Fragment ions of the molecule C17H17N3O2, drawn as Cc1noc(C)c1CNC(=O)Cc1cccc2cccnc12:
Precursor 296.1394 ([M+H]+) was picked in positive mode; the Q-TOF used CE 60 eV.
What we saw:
115.055 17
116.051 9
141.058 21
142.066 100
Ion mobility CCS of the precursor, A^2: 169.9
